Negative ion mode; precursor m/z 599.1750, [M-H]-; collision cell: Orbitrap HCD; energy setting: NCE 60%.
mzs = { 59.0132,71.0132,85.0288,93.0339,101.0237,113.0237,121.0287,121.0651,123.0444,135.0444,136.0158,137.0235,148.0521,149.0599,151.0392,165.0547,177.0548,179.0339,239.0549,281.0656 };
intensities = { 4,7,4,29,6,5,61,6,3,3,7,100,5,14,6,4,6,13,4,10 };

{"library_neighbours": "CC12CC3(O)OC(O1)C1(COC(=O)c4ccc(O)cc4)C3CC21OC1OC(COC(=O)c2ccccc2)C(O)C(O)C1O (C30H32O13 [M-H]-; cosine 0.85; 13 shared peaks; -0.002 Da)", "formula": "C30H32O13", "fragments": "137.0235 C7H5O3-; 121.0287 C7H5O2-; 93.0339 C6H5O-", "class": "Lipids and lipid-like molecules > Prenol lipids", "np_class": "Terpenoids / Monoterpenoids", "smiles": "CC12CC3(O)OC(O1)C1(COC(=O)c4ccccc4)C3CC21OC1OC(COC(=O)c2ccc(O)cc2)C(O)C(O)C1O", "name": "mudanpioside C", "main_family": "Paeoniaceae"}
